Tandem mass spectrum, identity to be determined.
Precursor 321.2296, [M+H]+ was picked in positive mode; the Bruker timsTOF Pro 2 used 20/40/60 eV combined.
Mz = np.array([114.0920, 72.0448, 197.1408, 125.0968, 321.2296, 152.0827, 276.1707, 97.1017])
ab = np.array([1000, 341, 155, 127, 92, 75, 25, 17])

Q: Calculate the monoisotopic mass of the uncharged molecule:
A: 320.2212
Q: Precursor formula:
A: C17H29N4O2+
Q: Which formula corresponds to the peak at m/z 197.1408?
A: C9H17N4O+
Q: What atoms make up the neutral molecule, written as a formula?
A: C17H28N4O2
Q: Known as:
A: N-{1-[3-(dimethylcarbamoyl)propyl]-1H-pyrazol-3-yl}-2,2,3,3-tetramethylcyclopropane-1-carboxamide
Q: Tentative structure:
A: CN(C)C(=O)CCCn1ccc(NC(=O)C2C(C)(C)C2(C)C)n1
